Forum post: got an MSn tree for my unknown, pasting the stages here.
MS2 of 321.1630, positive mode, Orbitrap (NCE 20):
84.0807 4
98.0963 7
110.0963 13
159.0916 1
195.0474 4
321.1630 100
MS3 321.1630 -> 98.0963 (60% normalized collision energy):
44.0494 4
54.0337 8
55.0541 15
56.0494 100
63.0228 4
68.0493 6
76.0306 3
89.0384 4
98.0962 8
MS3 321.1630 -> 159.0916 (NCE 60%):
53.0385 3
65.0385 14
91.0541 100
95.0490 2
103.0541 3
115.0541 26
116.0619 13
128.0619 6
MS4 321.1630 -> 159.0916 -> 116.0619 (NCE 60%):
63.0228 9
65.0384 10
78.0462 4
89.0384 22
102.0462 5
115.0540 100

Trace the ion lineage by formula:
C17H25N2O2S+ -(C11H13NO2S)-> C6H12N+
1. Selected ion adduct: [M+H]+
2. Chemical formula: C17H24N2O2S
3. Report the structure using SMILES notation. C1CCc2ccc(S(=O)(=O)N3CC(N4CCCC4)C3)cc2C1
